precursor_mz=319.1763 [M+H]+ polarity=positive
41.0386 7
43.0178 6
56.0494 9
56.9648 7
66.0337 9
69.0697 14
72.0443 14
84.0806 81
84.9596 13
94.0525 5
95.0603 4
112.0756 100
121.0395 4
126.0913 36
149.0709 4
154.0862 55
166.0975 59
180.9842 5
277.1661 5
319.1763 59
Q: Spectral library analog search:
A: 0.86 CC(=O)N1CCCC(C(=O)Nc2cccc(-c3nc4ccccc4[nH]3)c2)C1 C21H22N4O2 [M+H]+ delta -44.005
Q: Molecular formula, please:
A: C16H22N4O3
Q: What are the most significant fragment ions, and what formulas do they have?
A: 166.0975 C8H12N3O+; 112.0756 C6H10NO+; 84.0806 C5H10N+
Q: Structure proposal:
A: C1CC(C(=O)Nc2cc(C(=O)N(C)C)ccn2)CN(C(C)=O)C1
Q: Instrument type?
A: Orbitrap ID-X, MSn scans merged into one pseudo-MS2
Q: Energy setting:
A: merged NCE 20/30/40/60
